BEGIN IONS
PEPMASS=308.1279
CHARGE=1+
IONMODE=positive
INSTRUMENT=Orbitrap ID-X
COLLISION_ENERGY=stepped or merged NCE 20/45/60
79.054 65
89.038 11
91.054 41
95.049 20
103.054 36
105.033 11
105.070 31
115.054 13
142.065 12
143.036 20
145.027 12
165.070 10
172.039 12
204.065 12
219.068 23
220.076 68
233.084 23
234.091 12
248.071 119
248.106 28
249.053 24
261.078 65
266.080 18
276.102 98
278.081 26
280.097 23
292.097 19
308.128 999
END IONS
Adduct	[M+H]+
Formula	C19H17NO3
Groups	ester, methoxy, benzene ring, pyridine
Smiles	CCc1ccc(-n2cc(C(=O)OC)c3ccccc3c2=O)cc1
